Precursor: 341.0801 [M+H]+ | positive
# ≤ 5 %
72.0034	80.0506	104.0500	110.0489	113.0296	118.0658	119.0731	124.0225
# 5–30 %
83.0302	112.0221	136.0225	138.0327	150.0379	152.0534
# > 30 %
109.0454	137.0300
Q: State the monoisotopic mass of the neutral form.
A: 340.0715
Q: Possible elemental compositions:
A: C15H17FN2O2S2 (+3.8 ppm), C10H9F5N6O2 (+6.2 ppm), C8H14F2N8OS2 (+8.3 ppm), C16H18FO3PS (+8.8 ppm); 115 CHNOPSFCl formulas within 10 ppm
Q: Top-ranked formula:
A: C15H17FN2O2S2
Q: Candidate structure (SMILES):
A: Cc1csc(C2(NS(=O)(=O)Cc3ccccc3F)CCC2)n1
Q: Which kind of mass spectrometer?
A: Bruker timsTOF Pro 2
Q: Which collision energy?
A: 60 eV
